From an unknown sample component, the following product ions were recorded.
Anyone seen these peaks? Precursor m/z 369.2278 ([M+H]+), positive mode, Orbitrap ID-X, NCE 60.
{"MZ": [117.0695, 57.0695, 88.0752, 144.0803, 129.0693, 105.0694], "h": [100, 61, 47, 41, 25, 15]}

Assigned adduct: [M+H]+. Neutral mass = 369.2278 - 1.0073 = 368.2205 Da.
Of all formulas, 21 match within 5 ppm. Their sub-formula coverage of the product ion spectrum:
C16H29ClN8 +0.4 ppm, 84%
C21H28N4O2 -1.9 ppm, 100%
C14H25FN10O +2.3 ppm, 100%
C14H28N10S -3.8 ppm, 84%
Candidate C21H28N4O2 preferred (-1.9 ppm, RDBE 10); candidates such as C14H25FN10O achieve the same coverage only with more heteroatom kinds.
My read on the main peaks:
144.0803 C10H10N+, loss of C11H19N3O2
129.0693 C10H9+, loss of C11H20N4O2
117.0695 C9H9+, loss of C12H20N4O2
105.0694 C8H9+, loss of C13H20N4O2
88.0752 C4H10NO+, loss of C17H19N3O
57.0695 C4H9+, loss of C17H20N4O2; butyl cation
Suggested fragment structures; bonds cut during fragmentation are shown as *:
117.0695 *CC(*)c1ccc(C)cc1
105.0694 *C(*)c1ccc(C)cc1
88.0752 *N1CCOCC1
57.0695 *C(C)(C)C
Top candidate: 2-tert-butyl-5-{[2-(4-methylphenyl)-2-(morpholin-4-yl)ethyl]amino}-1,3-oxazole-4-carbonitrile, C21H28N4O2, SMILES CC(C)(C)c1nc(C#N)c(NCC(c2ccc(C)cc2)N2CCOCC2)o1
The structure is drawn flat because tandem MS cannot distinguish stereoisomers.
